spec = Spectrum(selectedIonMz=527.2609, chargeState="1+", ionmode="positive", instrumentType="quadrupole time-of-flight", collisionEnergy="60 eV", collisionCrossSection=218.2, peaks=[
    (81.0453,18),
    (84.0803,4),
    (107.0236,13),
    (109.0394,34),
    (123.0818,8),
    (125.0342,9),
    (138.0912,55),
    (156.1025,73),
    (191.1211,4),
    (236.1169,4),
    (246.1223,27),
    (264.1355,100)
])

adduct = [2M+H]+
formula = C13H17N3O3
diagnostic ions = 84.0803 = tetrahydropyridinium (piperidine type)
smiles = O=C(O)CCC1CCCCN1C(=O)c1ccnnc1
